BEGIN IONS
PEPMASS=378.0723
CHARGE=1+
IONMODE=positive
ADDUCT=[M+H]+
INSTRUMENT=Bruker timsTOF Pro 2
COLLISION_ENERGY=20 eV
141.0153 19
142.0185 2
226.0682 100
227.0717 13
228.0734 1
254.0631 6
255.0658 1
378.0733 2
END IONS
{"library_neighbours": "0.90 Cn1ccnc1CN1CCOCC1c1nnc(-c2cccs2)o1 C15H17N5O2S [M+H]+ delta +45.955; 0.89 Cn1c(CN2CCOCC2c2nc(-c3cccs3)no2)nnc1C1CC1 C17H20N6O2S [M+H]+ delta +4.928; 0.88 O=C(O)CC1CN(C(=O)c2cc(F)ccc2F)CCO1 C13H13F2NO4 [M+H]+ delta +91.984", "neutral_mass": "377.0646", "candidate_formulas": "C11H13ClFN7O5 (-0.1 ppm), C17H13F2N3O3S (+1.2 ppm), C10H21FN3O5PS2 (+1.6 ppm), C10H17ClF5NO6 (-3.8 ppm), C11H18ClF2N3O5S (+7.0 ppm); 155 CHNOPSFCl formulas within 10 ppm", "formula": "C17H13F2N3O3S", "rdbe": "12", "smiles": "O=C(c1cccc(F)c1F)N1CCOCC1c1nc(-c2cccs2)no1"}
